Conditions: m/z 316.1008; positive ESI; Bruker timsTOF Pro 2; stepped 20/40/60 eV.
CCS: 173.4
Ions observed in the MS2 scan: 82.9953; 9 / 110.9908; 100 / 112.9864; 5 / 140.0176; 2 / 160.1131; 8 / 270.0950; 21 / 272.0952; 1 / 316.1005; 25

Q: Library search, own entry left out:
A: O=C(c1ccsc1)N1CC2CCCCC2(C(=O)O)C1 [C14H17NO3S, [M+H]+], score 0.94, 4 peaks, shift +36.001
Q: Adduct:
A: [M+H]+
Q: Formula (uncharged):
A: C17H17NO3S
Q: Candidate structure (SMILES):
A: O=C(c1ccsc1)N1CCC(C(=O)O)(c2ccccc2)CC1
